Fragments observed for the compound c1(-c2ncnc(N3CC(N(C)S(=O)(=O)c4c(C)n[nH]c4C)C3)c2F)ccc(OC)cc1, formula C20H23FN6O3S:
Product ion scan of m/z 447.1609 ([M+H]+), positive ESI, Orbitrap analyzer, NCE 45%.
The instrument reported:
- S, 30-100%: 232.088 [C12H11FN3O+]; 159.022 [C5H7N2O2S+]
- M, 5-30%: 244.088 [C13H11FN3O+]; 258.104 [C14H13FN3O+]; 296.096; 246.104 [C13H13FN3O+]; 245.096; 57.057 [C3H7N+]
